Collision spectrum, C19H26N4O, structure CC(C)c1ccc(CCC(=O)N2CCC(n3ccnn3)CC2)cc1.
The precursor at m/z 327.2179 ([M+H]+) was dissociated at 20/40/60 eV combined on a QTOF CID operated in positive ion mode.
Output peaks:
82.065 2
84.081 100
91.055 6
105.070 19
115.054 2
117.070 3
118.078 3
133.065 41
133.102 15
147.117 3
153.114 17
216.139 5
258.185 46
327.218 57
